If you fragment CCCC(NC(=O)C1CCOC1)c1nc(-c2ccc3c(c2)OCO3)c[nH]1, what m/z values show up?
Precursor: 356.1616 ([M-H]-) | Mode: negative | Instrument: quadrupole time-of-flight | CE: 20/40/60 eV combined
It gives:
356.1622 98
241.0988 38
213.1038 10
212.0956 8
198.0795 5
197.0725 6
114.0564 100
84.0455 25
CCS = 195.7
